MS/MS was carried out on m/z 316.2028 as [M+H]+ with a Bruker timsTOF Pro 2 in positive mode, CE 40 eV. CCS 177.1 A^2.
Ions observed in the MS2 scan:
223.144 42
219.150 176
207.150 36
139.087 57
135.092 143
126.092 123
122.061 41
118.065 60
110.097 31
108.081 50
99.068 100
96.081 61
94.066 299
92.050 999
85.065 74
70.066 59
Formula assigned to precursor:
C18H26N3O2+
What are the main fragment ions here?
219.150 C13H19N2O+, 94.066 C6H8N+, 92.050 C6H6N+
The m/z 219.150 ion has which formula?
C13H19N2O+
Loss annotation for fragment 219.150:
C5H7NO
Neutral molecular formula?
C18H25N3O2
2D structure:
O=C1C(N(Cc2cccnc2)CC2CCCO2)CCN1C1CC1
